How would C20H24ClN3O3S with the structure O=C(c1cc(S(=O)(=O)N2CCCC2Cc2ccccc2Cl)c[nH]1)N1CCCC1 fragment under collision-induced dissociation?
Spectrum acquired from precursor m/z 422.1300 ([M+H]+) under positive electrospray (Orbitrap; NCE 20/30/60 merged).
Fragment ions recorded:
DOMINANT, 30-100% at m/z 227.049 [C9H11N2O3S+]	196.089 [C11H15ClN+]	70.065 [C4H8N+]	179.082.
INTERMEDIATE, 5-30% at m/z 125.015 [C7H6Cl+]	422.130 [C20H25ClN3O3S+]	194.073 [C11H13ClN+]	66.034 [C4H4N+]	72.081 [C4H10N+]	98.060 [C5H8NO+]	163.087 [C9H11N2O+]	55.054 [C4H7+].
